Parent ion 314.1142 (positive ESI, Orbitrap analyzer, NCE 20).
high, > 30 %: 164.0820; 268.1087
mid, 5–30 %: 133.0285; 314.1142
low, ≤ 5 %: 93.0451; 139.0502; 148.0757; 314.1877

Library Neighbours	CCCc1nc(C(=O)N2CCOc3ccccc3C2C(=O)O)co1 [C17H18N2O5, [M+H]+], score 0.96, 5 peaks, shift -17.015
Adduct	[M+H]+
Formula	C16H15N3O4
Fragments	268.1087 C15H14N3O2+, 164.0820 C8H10N3O+, 133.0285 C8H5O2+
Smiles	N1(C(=O)c2cc(C)ncn2)CCOc2ccccc2C1C(=O)O
